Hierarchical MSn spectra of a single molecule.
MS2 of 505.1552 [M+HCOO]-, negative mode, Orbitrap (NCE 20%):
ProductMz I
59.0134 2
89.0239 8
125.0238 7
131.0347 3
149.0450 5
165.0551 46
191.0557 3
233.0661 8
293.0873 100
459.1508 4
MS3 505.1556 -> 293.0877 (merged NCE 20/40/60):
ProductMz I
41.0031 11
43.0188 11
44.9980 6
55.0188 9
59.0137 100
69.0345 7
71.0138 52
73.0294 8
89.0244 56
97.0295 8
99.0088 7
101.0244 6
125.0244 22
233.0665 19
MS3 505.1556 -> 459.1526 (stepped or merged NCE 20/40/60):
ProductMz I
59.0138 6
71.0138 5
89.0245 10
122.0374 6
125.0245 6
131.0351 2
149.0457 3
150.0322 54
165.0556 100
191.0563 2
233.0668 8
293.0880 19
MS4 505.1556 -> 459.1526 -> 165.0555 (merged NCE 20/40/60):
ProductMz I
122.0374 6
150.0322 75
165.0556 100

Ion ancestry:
C21H29O14- -(C10H12O5)-> C11H17O9-
C21H29O14- -(CH2O2)-> C20H27O12- -(C11H18O9)-> C9H9O3-
Q: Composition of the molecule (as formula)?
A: C20H28O12
Q: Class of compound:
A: Organooxygen compounds
Q: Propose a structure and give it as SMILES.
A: C1(O)C(COC2OCC(O)(CO)C2O)OC(Oc2cc(OC)ccc2C(C)=O)C(O)C1O
Q: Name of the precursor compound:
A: Apiopaeonoside
